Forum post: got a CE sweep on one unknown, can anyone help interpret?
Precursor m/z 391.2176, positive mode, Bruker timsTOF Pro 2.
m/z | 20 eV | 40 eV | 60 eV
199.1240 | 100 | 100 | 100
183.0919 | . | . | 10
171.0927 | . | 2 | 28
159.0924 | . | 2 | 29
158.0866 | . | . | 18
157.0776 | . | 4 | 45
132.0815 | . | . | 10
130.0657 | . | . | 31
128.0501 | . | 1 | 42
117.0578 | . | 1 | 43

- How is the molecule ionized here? [M+H]+
- Main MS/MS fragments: 199.1240 C13H15N2+, 183.0919 C12H11N2+, 171.0927 C11H11N2+, 159.0924 C10H11N2+, 158.0866 C7H14N2S+, 157.0776 C10H9N2+, 128.0501 C9H6N+
- From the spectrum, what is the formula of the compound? C20H30N4O2S
- Structure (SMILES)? CC(C)c1nn(-c2ccccc2)cc1CNC1CCCCC1NS(C)(=O)=O
